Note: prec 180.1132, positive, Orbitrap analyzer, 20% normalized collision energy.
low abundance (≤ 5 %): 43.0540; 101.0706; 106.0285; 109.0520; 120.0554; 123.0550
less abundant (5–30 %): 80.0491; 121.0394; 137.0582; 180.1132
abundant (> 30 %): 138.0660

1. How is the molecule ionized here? [M+H]+
2. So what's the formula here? C9H13N3O
3. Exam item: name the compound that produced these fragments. iproniazid
4. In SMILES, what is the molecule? CC(C)NNC(=O)c1ccncc1
